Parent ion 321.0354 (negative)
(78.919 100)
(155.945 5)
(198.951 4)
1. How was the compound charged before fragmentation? [M-H]-
2. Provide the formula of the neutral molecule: C13H15BrN4O
3. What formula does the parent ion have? C13H14BrN4O-
4. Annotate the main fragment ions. 198.951 C6H4BrN2O-; 155.945 C5H3BrN-; 78.919 Br-
5. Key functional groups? amide; pyridine; pyrazole; aryl bromide
6. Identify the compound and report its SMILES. Cc1nn(C)c(C)c1CNC(=O)c1cncc(Br)c1
7. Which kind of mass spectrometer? Bruker timsTOF Pro 2
8. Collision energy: 40 eV
9. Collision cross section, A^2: 171.0
